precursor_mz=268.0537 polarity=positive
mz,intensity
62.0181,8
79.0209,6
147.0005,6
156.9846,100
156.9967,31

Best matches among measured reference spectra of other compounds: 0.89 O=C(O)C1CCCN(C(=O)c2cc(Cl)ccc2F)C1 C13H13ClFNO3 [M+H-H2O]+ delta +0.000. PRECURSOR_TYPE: [M+H-H2O]+. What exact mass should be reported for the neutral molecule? 285.0568. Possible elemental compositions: C13H13ClFNO3 (+0.7 ppm), C6H13ClFN7OS (-1.7 ppm), C9H14F2NO5P (-2.7 ppm), C22H7N (-3.0 ppm), C9H11F4N3OS (+3.8 ppm); 20 CHNOPSFCl formulas within 5 ppm. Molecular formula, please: C13H13ClFNO3. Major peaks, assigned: 156.9846 C7H3ClFO+. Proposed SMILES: O=C(NC1(C(=O)O)CCCC1)c1cccc(F)c1Cl. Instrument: Orbitrap ID-X. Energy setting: NCE 60%.
